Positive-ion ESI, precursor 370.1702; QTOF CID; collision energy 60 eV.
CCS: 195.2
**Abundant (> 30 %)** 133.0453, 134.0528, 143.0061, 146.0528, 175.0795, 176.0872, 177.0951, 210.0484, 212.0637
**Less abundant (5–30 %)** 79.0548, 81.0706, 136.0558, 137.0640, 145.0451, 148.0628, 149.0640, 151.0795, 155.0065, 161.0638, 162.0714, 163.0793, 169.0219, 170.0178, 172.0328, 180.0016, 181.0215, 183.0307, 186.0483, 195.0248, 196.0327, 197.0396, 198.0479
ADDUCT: [M+H]+
FORMULA: C18H25ClFN3O2
NAME: 3-[2-(4-chloro-3-fluorophenyl)-1-methylpyrrolidin-3-yl]-1-[(3-hydroxycyclopentyl)methyl]urea
SMILES: CN1CCC(NC(=O)NCC2CCC(O)C2)C1c1ccc(Cl)c(F)c1
